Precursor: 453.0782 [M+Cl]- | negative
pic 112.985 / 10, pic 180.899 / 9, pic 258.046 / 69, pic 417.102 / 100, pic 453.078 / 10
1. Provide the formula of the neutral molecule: C22H18N4O3S
2. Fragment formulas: 417.102 C22H17N4O3S-
3. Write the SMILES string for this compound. O=C(CSc1ccncc1)Nc1ccc(OCc2nnc(-c3ccccc3)o2)cc1
4. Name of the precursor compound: N-{4-[(5-PHENYL-1,3,4-OXADIAZOL-2-YL)METHOXY]PHENYL}-2-(PYRIDIN-4-YLSULFANYL)ACETAMIDE
5. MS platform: Orbitrap ID-X
6. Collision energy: NCE 15%
